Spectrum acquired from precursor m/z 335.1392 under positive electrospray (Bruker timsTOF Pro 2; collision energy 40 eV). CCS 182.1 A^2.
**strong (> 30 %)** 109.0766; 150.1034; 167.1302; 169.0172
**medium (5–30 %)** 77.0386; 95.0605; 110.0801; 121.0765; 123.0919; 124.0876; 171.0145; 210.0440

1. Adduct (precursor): [M+H]+
2. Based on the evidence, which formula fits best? C15H19ClN6O
3. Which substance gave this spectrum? rac-(3R,4S)-1-(4-chloro-3-cyclopropyl-1H-pyrazole-5-carbonyl)-4-(1-methyl-1H-imidazol-5-yl)pyrrolidin-3-amine
4. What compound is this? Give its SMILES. Cn1cncc1C1CN(C(=O)c2[nH]nc(C3CC3)c2Cl)CC1N
